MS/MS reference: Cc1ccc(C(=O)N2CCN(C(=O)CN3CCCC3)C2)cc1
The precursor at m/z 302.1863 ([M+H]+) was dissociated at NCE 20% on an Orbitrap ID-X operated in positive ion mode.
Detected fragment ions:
mz=84.0804; rel=100; ann=C5H10N+
mz=119.0486; rel=18; ann=C8H7O+
mz=166.1335; rel=11; ann=C9H16N3+
mz=246.1241; rel=8; ann=C13H16N3O2+
mz=302.1862; rel=28; ann=C17H24N3O2+
